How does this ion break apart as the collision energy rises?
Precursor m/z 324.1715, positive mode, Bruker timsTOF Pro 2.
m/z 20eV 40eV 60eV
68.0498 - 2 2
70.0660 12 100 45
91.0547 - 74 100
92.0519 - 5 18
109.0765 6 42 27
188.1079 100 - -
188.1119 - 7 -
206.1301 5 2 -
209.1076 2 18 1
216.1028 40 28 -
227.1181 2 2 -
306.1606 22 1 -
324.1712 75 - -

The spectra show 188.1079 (C12H14NO+) as the strongest signal at low energy, with 91.0547 (C7H7+) taking its place at high energy.
ADDUCT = [M+H]+
FRAGMENTS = 306.1606 C19H20N3O+, 216.1028 C13H14NO2+, 188.1079 C12H14NO+, 109.0765 C6H9N2+, 91.0547 C7H7+, 70.0660 C4H8N+
FORMULA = C19H21N3O2
SMILES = c1cccc(CC(=O)N2CCCC2C(=O)Nc2cccc(C)n2)c1
